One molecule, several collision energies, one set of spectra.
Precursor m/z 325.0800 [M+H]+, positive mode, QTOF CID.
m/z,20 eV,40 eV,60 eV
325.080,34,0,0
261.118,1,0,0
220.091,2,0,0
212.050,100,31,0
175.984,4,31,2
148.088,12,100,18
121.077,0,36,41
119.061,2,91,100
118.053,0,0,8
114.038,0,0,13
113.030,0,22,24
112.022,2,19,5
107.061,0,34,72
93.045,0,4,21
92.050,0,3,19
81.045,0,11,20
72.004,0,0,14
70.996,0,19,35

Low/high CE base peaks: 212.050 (C8H10N3O2S+) / 119.061 (C7H7N2+).
Identify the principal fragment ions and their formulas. 212.050 C8H10N3O2S+, 175.984 C5H6NO2S2+, 148.088 C8H10N3+, 121.077 C7H9N2+, 119.061 C7H7N2+, 114.038 C5H8NS+, 113.030 C5H7NS+, 112.022 C5H6NS+. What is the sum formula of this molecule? C13H16N4O2S2. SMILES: Cc1nc(C)c(S(=O)(=O)N2CCC(c3cnccn3)C2)s1. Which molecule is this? 2-{1-[(2,4-dimethyl-1,3-thiazol-5-yl)sulfonyl]pyrrolidin-3-yl}pyrazine.
